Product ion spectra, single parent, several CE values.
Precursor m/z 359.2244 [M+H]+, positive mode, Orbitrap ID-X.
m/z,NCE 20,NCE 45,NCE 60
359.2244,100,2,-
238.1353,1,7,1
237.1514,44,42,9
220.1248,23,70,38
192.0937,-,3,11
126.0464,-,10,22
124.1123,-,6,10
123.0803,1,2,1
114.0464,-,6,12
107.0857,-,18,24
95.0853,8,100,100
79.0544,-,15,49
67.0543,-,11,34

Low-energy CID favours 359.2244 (C20H28FN4O+), whereas high-energy CID favours 95.0853 (C7H11+).
1. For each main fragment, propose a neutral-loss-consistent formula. 237.1514 C12H18FN4+, 220.1248 C12H15FN3+, 192.0937 C10H11FN3+, 126.0464 C5H5FN3+, 124.1123 C8H14N+, 114.0464 C4H5FN3+, 107.0857 C8H11+, 95.0853 C7H11+
2. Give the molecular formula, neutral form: C20H27FN4O
3. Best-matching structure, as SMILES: n1cnc(F)cc1N1CCCC2(NC(=O)C3CC4CCCC43)CCCC12
